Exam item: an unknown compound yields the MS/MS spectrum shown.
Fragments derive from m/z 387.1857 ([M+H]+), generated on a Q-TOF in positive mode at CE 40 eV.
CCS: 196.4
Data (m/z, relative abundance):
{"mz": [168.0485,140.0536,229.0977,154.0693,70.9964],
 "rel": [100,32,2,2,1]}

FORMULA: C20H26N4O2S
SMILES: Cc1nc(C(C)C)sc1C(=O)Nc1ccccc1N1CCC(C(N)=O)CC1
